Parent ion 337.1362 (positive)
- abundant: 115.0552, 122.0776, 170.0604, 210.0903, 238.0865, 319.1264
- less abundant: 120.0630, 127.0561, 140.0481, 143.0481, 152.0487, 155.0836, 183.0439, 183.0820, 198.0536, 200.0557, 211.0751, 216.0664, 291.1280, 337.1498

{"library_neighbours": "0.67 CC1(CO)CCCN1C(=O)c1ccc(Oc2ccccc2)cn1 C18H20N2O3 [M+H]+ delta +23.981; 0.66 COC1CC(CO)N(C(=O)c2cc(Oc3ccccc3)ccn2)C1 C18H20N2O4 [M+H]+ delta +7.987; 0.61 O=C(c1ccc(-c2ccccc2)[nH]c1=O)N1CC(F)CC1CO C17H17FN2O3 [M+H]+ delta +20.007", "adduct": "[M+H]+", "formula": "C17H18F2N2O3", "smiles": "CC(O)CN(CC(F)F)C(=O)c1noc2c1CCc1ccccc1-2", "name": "N-(2,2-difluoroethyl)-N-(2-hydroxypropyl)-4H,5H-naphtho[2,1-d][1,2]oxazole-3-carboxamide", "instrument": "Bruker timsTOF Pro 2", "collision_energy": "20/40/60 eV combined", "ccs": "177.7"}
